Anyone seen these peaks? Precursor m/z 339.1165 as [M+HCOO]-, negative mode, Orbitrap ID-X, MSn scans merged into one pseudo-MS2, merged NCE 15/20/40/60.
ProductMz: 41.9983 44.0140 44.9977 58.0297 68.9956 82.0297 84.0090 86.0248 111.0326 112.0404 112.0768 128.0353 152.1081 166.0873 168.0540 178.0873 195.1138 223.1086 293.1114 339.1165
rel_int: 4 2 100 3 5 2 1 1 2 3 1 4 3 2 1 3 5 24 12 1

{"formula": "C12H17F3N2O3", "smiles": "C1CC(=O)NC1C(=O)N1CC(C(F)(F)F)OC(C)(C)C1"}
